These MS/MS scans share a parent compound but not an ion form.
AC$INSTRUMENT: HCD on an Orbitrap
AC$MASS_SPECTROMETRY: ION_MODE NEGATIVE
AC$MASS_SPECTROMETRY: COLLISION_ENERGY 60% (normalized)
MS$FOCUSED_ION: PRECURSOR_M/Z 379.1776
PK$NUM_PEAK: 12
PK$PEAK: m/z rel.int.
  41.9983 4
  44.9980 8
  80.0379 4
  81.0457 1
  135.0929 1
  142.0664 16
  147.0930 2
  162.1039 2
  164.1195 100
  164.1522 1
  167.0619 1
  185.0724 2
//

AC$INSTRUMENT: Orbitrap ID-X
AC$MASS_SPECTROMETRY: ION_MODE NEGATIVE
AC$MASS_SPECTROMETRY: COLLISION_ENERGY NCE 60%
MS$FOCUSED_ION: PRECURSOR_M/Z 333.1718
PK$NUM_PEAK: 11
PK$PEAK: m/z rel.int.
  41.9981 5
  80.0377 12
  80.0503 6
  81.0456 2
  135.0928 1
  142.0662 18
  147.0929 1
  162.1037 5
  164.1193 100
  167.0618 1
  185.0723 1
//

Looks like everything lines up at 334.1794 from 379.1776 as [M+HCOO]-; 334.1791 from 333.1718 as [M-H]- neutral.
Neutral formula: C20H22N4O. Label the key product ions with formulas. from the [M-H]- precursor, 164.1193 C9H14N3-, 162.1037 C9H12N3-, 142.0662 C10H8N-, 80.0503 C5H6N-, 80.0377 C4H4N2-. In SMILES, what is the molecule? c1cc(C(=O)N2CCC(Cc3ncc[nH]3)CC2)[nH]c1-c1ccccc1. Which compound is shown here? 4-[(1H-imidazol-2-yl)methyl]-1-(5-phenyl-1H-pyrrole-2-carbonyl)piperidine.
